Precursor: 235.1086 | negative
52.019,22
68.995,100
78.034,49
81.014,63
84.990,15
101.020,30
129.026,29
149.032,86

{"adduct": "[M-H]-", "neutral_mass": "236.1161", "formula": "C12H16N2O3", "fragments": "78.034 C5H4N-", "smiles": "CC(C)(C)CNC(=O)c1ccc(C(=O)O)nc1", "instrument": "Orbitrap ID-X", "collision_energy": "NCE 60"}
